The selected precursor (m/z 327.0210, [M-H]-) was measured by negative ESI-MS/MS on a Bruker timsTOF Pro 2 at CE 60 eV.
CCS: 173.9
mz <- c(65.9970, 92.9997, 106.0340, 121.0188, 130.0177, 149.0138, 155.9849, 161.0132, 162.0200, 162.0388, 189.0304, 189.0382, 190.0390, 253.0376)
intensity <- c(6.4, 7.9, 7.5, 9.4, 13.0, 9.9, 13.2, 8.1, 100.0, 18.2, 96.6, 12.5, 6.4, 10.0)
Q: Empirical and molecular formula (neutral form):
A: C13H13ClN2O4S
Q: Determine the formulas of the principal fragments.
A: 253.0376 C11H10ClN2O3-; 189.0304 C9H5N2O3-; 162.0200 C8H4NO3-; 155.9849 C6H3ClNO2-; 92.9997 C5HO2-
Q: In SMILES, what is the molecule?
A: S1CC(=O)N(CC(=O)Nc2cc3c(cc2Cl)OCCO3)C1
Q: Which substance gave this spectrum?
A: N-(7-chloro-2,3-dihydro-1,4-benzodioxin-6-yl)-2-(4-oxo-1,3-thiazolidin-3-yl)acetamide
